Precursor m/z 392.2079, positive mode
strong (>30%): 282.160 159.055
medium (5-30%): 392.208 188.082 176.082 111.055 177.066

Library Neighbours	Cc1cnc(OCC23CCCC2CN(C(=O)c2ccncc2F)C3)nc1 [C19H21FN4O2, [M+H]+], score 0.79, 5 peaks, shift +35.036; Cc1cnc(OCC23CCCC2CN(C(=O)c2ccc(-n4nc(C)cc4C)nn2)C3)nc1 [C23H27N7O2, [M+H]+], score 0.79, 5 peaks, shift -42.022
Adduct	[M+H]+
Candidate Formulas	C22H25N5O2 (-0.5 ppm), C19H29ClF3N3 (+1.1 ppm), C19H34FNO2S2 (-2.2 ppm), C19H26FN5O3 (-3.4 ppm), C19H31F2NO3S (+3.5 ppm); 31 CHNOPSFCl formulas within 5 ppm
Formula	C22H25N5O2
Precursor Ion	C22H26N5O2+
Fragments	282.160 C17H20N3O+, 188.082 C10H10N3O+, 176.082 C9H10N3O+, 159.055 C9H7N2O+, 111.055 C5H7N2O+
Groups	amide, benzene ring, pyrrolidine, pyrazole, pyrimidine
Smiles	Cc1cnc(OCC23CCCC2CN(C(=O)c2nn(C)c4ccccc24)C3)nc1
Instrument	Orbitrap ID-X
Collision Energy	NCE 20%
